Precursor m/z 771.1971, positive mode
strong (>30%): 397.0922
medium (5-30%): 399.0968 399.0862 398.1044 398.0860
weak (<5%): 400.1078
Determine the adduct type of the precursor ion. [2M+Na]+. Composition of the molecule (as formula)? C19H19ClN2O4. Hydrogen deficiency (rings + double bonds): 11. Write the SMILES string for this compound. CCN(CC(=O)NCc1ccc(Cl)cc1)C(=O)c1ccc(C(=O)O)cc1. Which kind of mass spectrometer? Bruker timsTOF Pro 2. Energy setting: 20/40/60 eV combined.
